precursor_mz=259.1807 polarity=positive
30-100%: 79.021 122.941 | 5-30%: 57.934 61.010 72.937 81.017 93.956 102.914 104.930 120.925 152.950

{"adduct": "[M+H-H2O]+", "neutral_mass": "276.1838", "formula": "C16H24N2O2", "instrument": "Orbitrap ID-X", "collision_energy": "60% (normalized)"}
